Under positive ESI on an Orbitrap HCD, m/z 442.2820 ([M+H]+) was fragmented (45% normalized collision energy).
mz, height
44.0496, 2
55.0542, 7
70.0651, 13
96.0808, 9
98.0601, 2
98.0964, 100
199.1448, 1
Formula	C24H35N5O3
Rdbe	10
Smiles	CC(C)CN(C(=O)C1CN(Cc2nc3ccccc3c(=O)[nH]2)CCO1)C1CCN(C)CC1
